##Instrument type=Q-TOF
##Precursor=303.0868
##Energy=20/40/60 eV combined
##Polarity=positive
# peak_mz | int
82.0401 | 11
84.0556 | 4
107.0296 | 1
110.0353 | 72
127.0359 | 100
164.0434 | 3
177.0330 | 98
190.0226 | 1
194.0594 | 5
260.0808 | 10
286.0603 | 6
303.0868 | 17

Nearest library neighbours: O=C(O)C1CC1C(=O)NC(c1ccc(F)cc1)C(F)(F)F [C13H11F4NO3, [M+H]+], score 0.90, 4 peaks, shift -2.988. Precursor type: [M+H]+. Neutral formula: C12H10F4N4O. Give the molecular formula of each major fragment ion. 286.0603 C12H8F4N3O+; 194.0594 C8H8F4N+; 177.0330 C8H5F4+; 110.0353 C4H4N3O+; 84.0556 C3H6N3+; 82.0401 C3H4N3+. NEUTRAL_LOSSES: H3N (ammonia) to 286.0603. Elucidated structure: O=C(Nc1cc[nH]n1)NC(c1ccc(F)cc1)C(F)(F)F.
